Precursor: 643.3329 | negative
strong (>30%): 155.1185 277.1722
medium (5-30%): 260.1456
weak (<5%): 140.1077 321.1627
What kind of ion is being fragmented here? [2M-H]-. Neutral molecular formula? C17H23FN2O3. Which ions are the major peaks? 277.1722 C16H22FN2O-; 260.1456 C16H19FNO-; 155.1185 C8H15N2O-. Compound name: rac-2-[(3R,4S)-3-amino-4-(3-fluorophenyl)pyrrolidine-1-carbonyl]-2-ethylbutanoic acid. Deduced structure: CCC(CC)(C(=O)O)C(=O)N1CC(N)C(c2cccc(F)c2)C1. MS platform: Bruker timsTOF Pro 2. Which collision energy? 40 eV. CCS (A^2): 248.0.
